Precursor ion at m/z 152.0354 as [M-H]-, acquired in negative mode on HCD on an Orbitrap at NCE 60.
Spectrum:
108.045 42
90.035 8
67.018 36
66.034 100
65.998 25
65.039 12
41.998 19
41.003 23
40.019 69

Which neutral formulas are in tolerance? C7H7NO3 (+0.5 ppm), C5H9F2NS (+2.0 ppm). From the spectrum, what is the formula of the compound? C7H7NO3. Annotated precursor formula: C7H6NO3-. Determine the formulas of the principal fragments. 108.045 C6H6NO-, 90.035 C6H4N-, 65.039 C5H5-. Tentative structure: Nc1ccc(C(=O)O)c(O)c1. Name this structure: 4-Aminosalicylic acid.
